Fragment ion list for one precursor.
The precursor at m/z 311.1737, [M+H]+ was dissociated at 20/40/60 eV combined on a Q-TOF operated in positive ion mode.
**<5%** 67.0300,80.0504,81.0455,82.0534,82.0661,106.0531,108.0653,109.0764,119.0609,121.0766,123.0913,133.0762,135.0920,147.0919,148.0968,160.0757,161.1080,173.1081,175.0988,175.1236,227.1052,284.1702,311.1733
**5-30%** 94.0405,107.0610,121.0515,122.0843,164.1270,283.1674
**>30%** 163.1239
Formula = C15H18N8
Smiles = CC1(C)CN(c2nccn3nnnc23)C1c1nccn1C1CC1
Name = 1-cyclopropyl-2-(3,3-dimethyl-1-{[1,2,3,4]tetrazolo[1,5-a]pyrazin-8-yl}azetidin-2-yl)-1H-imidazole
